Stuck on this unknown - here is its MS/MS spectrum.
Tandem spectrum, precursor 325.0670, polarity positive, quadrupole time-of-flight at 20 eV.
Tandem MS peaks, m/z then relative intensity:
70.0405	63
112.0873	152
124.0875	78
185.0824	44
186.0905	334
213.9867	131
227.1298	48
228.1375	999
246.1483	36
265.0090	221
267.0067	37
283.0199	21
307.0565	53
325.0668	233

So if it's [M+H]+, the molecule itself is 325.0670 - 1.0073 = 324.0597 Da.
Elemental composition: C13H17BrN4O, +3.5 ppm, RDBE 7.
Given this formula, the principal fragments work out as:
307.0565 C13H16BrN4+, loss of water (H2O)
265.0090 C10H10BrN4+, loss of C3H8O
228.1375 C13H16N4+, loss of BrH2O
213.9867 C8H9BrNO+, loss of C5H9N3
124.0875 C6H10N3+, loss of C7H8BrNO
112.0873 C5H10N3+, loss of C8H8BrNO
70.0405 C2H4N3+, loss of C11H14BrNO
Suggested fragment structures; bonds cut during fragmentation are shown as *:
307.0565 *Cc1ccc(Br)c(NCc2ncnn2C(C)C)c1
265.0090 *Cc1ccc(Br)c(NCc2ncnn2*)c1
228.1375 *Cc1ccc(*)c(NCc2ncnn2C(C)C)c1
213.9867 *CNc1cc(CO)ccc1Br
Compound: Brc1ccc(CO)cc1NCc1ncnn1C(C)C; Formula: C13H17BrN4O
